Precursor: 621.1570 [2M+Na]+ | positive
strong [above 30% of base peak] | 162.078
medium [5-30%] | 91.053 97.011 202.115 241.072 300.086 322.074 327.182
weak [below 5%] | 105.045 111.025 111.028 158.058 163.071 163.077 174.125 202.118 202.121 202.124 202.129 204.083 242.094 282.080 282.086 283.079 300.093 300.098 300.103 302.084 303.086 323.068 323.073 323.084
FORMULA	C14H13N5OS
SMILES	O=C(CCc1ccsc1)Nc1nnc(-c2ccccn2)[nH]1
INSTRUMENT	Bruker timsTOF Pro 2
COLLISION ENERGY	60 eV
CCS	237.5
